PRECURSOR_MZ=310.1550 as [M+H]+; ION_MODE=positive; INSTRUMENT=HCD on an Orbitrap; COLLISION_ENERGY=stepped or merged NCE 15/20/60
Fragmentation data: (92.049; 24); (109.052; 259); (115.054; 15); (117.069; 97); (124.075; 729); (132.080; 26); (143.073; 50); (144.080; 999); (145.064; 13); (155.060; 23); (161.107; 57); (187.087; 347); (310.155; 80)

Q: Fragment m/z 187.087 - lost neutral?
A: C7H9NO
Q: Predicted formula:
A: C18H19N3O2
Q: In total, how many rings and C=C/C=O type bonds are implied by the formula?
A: 11
Q: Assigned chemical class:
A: Benzenoids > Benzene and substituted derivatives
Q: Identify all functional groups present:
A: methoxy; urea; benzene ring; indole
Q: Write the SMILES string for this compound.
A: COc1ccccc1NC(=O)NCCc1c[nH]c2ccccc12
